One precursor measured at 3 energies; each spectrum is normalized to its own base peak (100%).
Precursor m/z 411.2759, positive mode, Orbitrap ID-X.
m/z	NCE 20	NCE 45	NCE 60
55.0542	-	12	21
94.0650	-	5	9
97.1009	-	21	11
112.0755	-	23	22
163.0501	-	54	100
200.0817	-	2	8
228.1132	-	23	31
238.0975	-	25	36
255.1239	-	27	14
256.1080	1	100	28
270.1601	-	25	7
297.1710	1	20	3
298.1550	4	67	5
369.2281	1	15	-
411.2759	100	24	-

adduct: [M+H]+
formula: C24H34N4O2
smiles: c1ccc2nc(OCCC)c(N3CCCC(C(=O)NC4CCCCC4C)C3)nc2c1
